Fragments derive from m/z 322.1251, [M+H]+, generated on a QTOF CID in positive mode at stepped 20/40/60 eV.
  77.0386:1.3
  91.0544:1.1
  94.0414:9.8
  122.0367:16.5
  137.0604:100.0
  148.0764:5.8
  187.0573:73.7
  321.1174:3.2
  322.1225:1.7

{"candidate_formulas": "C17H17F2NO3 (+0.5 ppm), C12H15N7O4 (-2.3 ppm), C12H20F5NOS (-2.3 ppm), C14H24ClNO3S (+4.0 ppm), C10H14F3N7O2 (+5.3 ppm); 48 CHNOPSFCl formulas within 10 ppm", "formula": "C17H17F2NO3", "smiles": "COc1cc(CN2CCOc3ccccc32)ccc1OC(F)F"}
